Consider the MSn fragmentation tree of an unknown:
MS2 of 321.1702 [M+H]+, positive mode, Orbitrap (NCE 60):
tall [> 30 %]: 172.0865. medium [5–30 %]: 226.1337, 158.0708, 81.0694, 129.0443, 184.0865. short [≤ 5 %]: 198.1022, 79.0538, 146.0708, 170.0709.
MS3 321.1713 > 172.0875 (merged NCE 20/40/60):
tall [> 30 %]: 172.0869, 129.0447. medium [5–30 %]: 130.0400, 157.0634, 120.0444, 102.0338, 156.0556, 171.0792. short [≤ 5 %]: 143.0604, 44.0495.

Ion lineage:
C19H21N4O+ -(C9H11NO)-> C10H10N3+
FORMULA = C19H20N4O
SMILES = c1ccc2c(N3CCCC(COc4ccncc4)C3)ncnc2c1
